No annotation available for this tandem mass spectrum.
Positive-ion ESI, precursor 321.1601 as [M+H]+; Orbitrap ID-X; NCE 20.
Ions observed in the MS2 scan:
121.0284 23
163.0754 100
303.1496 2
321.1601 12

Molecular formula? C20H20N2O2. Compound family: Quinolines and derivatives. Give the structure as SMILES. Cc1ccc2cccc(NC(=O)c3ccc(OC(C)C)cc3)c2n1.
